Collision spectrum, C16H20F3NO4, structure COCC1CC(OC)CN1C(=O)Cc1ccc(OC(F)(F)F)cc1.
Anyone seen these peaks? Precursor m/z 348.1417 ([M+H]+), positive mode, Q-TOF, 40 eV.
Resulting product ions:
80.0502 49
82.0658 372
114.0921 443
146.1180 221
175.0374 999
316.1169 384
Collision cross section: 174.1
